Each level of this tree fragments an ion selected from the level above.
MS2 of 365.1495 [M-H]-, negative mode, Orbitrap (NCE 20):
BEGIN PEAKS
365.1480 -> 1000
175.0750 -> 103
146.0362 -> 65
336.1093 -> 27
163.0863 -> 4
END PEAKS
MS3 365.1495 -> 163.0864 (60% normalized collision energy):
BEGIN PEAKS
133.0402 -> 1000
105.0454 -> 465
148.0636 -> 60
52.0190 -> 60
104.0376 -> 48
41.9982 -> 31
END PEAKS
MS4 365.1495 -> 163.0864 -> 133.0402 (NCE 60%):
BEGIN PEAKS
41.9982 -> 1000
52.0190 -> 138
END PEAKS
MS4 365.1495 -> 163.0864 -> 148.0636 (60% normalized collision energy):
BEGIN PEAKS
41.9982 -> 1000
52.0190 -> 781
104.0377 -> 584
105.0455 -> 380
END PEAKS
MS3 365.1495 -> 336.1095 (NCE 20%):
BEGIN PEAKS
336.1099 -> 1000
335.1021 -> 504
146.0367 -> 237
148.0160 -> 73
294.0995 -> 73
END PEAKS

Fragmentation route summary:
C21H21N2O4- -(C2H5)-> C19H16N2O4-
- Suggest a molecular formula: C21H22N2O4
- Class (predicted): Benzene and substituted derivatives / Anilides
- Give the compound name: 5-ETHOXY-2-METHYL-N-[4-(N-METHYLACETAMIDO)PHENYL]-1-BENZOFURAN-3-CARBOXAMIDE
- SMILES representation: CCOc1ccc2oc(C)c(C(=O)Nc3ccc(N(C)C(C)=O)cc3)c2c1
